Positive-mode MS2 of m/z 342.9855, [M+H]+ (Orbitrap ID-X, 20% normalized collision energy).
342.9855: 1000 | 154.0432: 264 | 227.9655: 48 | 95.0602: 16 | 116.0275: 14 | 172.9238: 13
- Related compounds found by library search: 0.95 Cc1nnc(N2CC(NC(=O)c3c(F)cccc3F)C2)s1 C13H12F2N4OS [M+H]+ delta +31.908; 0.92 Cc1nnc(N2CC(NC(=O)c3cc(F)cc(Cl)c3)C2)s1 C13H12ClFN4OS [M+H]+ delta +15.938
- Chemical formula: C11H11BrN4O2S
- Parent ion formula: C11H12BrN4O2S+
- Identify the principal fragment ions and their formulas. 227.9655 C8H7BrNO2+; 154.0432 C6H8N3S+
- Please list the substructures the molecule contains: amide, furan, aryl bromide
- SMILES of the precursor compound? c1cc(C(=O)NC2CN(c3nnc(C)s3)C2)oc1Br
